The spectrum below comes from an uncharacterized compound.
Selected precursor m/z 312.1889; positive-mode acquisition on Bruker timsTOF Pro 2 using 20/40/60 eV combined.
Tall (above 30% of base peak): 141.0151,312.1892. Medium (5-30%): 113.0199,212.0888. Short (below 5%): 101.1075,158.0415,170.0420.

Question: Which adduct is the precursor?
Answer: [M+H]+
Question: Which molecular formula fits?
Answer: C16H23F2N3O
Question: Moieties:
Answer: amide, tertiary amine, benzene ring, piperazine, aryl fluoride
Question: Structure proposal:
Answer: CC(CNC(=O)c1ccc(F)c(F)c1)CN1CCN(C)CC1
